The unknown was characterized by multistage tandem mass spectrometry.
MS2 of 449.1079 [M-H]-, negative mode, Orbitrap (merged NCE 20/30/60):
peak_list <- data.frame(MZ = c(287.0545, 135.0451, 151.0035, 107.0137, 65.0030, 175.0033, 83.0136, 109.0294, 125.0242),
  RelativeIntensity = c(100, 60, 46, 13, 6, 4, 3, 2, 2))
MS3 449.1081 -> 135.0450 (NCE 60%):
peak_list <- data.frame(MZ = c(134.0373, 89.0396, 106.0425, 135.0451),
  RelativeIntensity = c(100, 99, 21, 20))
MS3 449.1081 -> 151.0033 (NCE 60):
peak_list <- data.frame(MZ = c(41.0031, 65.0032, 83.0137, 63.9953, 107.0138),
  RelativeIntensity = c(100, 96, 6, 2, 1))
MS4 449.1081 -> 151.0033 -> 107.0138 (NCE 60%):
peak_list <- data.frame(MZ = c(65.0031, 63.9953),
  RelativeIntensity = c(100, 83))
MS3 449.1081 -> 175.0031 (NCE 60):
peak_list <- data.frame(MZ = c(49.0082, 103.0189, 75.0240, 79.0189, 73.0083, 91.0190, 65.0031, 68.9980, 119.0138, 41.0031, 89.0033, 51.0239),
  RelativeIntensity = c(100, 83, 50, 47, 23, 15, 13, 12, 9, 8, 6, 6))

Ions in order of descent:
C21H21O11- -(C13H14O9)-> C8H7O2-
C21H21O11- -(C14H18O7)-> C7H3O4- -(CO2)-> C6H3O2-
C21H21O11- -(C12H18O7)-> C9H3O4-
Formula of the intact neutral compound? C21H22O11. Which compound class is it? Flavonoid glycosides. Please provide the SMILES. O=C1CC(c2ccc(O)c(O)c2)Oc2cc(OC3OC(CO)C(O)C(O)C3O)cc(O)c21. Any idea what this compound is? Eriodictyol-7-O-glucoside. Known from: Viscum coloratum, Viscum articulatum, Mentha x piperita, Coleogyne ramosissima, among others.
